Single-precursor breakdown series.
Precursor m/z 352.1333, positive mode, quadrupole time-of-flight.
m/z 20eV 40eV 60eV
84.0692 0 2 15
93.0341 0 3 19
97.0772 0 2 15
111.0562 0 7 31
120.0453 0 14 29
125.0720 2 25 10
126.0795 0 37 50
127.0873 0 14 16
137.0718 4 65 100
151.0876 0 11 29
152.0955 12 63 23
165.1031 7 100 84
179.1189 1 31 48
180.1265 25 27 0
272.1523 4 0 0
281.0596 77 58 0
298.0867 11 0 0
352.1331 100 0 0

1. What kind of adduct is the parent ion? [M+H]+
2. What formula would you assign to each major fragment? 298.0867 C12H16N3O4S+, 281.0596 C12H13N2O4S+, 127.0873 C6H11N2O+, 126.0795 C6H10N2O+, 125.0720 C6H9N2O+, 111.0562 C5H7N2O+, 97.0772 C5H9N2+, 93.0341 C6H5O+
3. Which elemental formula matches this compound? C16H21N3O4S
4. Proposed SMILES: CC(C)c1nnc(COc2ccccc2S(=O)(=O)NCC2CC2)o1
